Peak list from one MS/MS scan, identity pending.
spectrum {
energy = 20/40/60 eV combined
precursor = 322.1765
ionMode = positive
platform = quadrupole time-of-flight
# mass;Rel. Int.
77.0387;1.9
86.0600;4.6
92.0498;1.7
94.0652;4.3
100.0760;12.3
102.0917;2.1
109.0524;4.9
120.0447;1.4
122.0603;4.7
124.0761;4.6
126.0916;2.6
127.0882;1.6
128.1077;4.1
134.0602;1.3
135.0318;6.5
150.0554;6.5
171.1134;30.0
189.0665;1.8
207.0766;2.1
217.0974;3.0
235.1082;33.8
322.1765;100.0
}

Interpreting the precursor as [M+H]+ gives M = 322.1765 - 1.0073, i.e. 321.1692 Da.
Searched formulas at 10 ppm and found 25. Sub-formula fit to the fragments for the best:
C16H23N3O4 +1.1 ppm, 99%
C11H24ClN7O2 +3.8 ppm, 80%
C10H24N7O3P +4.4 ppm, 84%
C9H20FN9O3 +5.9 ppm, 92%
Looks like C16H23N3O4 is the answer: fragments fit, +1.1 ppm, RDBE 7.
Formulas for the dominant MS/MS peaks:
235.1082 C12H15N2O3+, loss of morpholine (C4H9NO)
171.1134 C8H15N2O2+, loss of C8H9NO2
150.0554 C8H8NO2+, loss of C8H16N2O2
135.0318 C7H5NO2+, loss of C9H19N2O2
100.0760 C5H10NO+, loss of C11H14N2O3; methylene-morpholinium
Which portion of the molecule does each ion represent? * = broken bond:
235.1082 *CCCNC(=O)C(=O)Nc1ccccc1OC
171.1134 *C(=O)NCCCN1CCOCC1
150.0554 *C(=O)Nc1ccccc1OC
135.0318 *Oc1ccccc1NC(*)=O
Pretty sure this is COc1ccccc1NC(=O)C(=O)NCCCN1CCOCC1 - formula checks out as C16H23N3O4.
